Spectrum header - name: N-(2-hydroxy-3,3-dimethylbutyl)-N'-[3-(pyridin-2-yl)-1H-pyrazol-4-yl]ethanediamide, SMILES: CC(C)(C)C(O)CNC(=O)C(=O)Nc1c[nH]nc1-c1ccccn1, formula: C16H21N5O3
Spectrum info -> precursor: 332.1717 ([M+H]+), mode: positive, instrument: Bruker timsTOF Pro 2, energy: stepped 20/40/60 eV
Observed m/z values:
78.0342 : 5 C5H4N+; 104.0505 : 10; 105.0457 : 4; 117.0583 : 9; 131.0614 : 25; 161.0828 : 10 C8H9N4+; 187.0622 : 100 C9H7N4O+; 244.0832 : 3 C11H10N5O2+; 314.1616 : 5 C16H20N5O2+; 332.1722 : 53 C16H22N5O3+
CCS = 187.9
